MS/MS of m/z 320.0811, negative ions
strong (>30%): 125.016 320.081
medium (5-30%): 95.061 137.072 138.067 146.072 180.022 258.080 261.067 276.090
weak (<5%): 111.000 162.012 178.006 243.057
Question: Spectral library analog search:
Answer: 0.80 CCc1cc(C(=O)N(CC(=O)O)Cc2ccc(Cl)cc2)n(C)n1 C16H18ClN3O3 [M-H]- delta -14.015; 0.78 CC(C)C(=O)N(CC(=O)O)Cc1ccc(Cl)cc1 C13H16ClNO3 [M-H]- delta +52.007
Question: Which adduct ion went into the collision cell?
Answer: [M-H]-
Question: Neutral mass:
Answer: 321.0880
Question: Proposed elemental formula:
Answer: C15H16ClN3O3
Question: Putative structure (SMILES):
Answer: Cc1cc(C(=O)N(CC(=O)O)Cc2ccc(Cl)cc2)nn1C
Question: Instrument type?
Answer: Bruker timsTOF Pro 2
Question: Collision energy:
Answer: 20/40/60 eV combined
Question: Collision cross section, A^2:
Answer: 184.6
